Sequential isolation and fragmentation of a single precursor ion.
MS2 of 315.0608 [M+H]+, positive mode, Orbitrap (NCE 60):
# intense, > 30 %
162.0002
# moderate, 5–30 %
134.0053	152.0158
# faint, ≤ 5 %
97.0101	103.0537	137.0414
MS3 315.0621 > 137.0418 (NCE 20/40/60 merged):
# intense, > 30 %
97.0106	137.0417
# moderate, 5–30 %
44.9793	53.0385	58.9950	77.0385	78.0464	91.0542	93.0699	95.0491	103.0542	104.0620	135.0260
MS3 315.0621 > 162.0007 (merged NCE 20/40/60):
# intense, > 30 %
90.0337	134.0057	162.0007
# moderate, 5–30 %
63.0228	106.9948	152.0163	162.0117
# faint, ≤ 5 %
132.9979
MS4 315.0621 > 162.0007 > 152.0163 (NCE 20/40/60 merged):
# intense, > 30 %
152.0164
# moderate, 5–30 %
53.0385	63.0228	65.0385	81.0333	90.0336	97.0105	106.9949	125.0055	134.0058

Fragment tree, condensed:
C16H15N2OS2+ -(C8H6N2OS)-> C8H9S+
C16H15N2OS2+ -(C8H11NS)-> C8H4NOS+
1. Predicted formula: C16H14N2OS2
2. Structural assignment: O=C(c1ccc2ncsc2c1)N1CCC(c2ccsc2)C1
